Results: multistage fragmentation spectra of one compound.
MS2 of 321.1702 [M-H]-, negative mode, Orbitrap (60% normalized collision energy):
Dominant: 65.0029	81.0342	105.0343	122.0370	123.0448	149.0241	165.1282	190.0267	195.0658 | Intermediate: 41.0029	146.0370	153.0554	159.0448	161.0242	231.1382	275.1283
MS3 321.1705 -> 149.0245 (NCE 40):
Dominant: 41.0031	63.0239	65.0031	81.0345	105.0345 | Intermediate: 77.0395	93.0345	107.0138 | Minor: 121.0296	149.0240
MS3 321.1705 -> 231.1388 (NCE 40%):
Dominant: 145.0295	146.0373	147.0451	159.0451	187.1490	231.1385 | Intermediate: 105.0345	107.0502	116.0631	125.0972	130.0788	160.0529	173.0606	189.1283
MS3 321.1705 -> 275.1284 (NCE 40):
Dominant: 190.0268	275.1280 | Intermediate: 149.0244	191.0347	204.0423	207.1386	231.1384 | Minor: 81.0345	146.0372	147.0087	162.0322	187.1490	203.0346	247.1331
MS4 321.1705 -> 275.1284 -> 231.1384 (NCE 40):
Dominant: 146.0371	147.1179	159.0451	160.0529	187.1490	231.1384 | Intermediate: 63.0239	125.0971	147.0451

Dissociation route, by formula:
C18H25O5- -(C10H20O2)-> C8H5O3-
C18H25O5- -(C3H6O3)-> C15H19O2-
C18H25O5- -(C2H6O)-> C16H19O4- -(CO2)-> C15H19O2-
1. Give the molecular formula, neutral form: C18H26O5
2. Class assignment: Organooxygen compounds / Carbonyl compounds
3. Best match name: Cytosporone b
4. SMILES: CCCCCCCC(=O)c1c(O)cc(O)cc1CC(=O)OCC
5. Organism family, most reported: Diaporthaceae
